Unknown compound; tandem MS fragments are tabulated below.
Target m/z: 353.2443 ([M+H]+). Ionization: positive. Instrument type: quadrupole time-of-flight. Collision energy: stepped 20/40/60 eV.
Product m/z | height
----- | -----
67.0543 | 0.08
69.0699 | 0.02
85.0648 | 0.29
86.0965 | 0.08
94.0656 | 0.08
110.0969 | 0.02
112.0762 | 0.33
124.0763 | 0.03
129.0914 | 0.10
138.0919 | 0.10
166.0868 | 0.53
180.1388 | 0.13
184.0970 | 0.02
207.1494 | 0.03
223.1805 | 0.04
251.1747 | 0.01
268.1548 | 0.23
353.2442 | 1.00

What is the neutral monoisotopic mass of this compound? 352.2362. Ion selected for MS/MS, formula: C19H33N2O4+. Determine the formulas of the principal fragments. 268.1548 C14H22NO4+, 180.1388 C11H18NO+, 166.0868 C9H12NO2+, 112.0762 C6H10NO+, 85.0648 C5H9O+. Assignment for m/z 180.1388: C11H18NO+. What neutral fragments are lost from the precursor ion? C5H11N (piperidine) to 268.1548. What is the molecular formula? C19H32N2O4. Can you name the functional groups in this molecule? amide; piperidine. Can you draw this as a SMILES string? N(C(=O)C(C)OCC1CCCO1)C1CCC(C(=O)N2CCCCC2)C1.
